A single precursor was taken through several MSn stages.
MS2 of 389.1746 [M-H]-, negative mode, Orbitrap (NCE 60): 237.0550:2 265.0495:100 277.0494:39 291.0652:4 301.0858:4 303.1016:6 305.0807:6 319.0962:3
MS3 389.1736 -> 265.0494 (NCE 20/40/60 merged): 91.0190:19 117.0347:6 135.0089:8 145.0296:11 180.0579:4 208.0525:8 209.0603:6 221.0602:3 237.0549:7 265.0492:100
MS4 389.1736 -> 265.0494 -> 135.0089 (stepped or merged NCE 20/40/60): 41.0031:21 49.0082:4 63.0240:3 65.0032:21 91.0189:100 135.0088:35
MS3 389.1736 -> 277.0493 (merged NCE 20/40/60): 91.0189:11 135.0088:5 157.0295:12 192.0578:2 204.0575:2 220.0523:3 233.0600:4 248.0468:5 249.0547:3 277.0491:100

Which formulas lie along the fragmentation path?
C25H25O4- -(C9H16)-> C16H9O4-
Formula	C25H26O4
Class	Isoflav-2-enes
Smiles	CC(C)=CCCC(C)=CCc1cc(-c2coc3cc(O)ccc3c2=O)ccc1O
Name	Corylifol A
